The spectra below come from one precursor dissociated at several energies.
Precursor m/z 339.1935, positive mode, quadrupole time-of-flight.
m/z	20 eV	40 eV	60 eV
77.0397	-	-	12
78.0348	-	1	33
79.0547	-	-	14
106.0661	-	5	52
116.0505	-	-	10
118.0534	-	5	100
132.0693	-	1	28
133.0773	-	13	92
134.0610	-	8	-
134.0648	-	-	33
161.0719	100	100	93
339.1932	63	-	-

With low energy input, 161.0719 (C9H9N2O+) is the prominent product ion; with high energy input, 118.0534 (C7H6N2+) is.
Which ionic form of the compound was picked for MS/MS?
[M+H]+
Top-ranked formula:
C18H22N6O
Predicted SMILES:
c1ccc(N2CCCN(C(=O)c3ccc(NC4CC4)nc3)CC2)nn1
Name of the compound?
N-cyclopropyl-5-[4-(pyridazin-3-yl)-1,4-diazepane-1-carbonyl]pyridin-2-amine
